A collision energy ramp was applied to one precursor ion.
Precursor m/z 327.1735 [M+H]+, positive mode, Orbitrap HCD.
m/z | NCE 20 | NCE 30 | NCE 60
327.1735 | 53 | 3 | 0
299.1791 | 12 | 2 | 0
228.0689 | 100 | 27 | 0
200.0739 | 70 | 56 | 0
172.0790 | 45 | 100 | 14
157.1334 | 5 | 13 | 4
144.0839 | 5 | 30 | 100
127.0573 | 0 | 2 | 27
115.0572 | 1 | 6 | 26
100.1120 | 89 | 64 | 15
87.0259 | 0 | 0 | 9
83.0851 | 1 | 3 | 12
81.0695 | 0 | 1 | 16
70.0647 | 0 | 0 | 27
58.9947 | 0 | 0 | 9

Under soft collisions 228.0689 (C10H14NO3S+) leads; under hard collisions 144.0839 (C7H14NS+) leads.
Formula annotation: C16H26N2O3S. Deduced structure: C(C(=O)NC1CCCCC1)N1C(=O)C(CC)SC(CC)C1=O.
